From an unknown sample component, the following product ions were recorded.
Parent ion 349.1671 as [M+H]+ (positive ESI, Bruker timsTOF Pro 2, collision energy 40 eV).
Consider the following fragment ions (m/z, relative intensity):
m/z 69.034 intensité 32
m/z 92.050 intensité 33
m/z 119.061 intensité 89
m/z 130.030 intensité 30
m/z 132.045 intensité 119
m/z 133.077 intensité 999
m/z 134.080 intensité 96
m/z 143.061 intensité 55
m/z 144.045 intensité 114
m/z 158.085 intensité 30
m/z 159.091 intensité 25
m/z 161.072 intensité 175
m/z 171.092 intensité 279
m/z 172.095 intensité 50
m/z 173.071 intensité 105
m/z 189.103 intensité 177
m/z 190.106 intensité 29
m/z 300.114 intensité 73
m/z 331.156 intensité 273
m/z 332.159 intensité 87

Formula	C20H20N4O2
Smiles	CC1CN(Cc2nc3ccccc3c(=O)n2C)c2ccccc2NC1=O
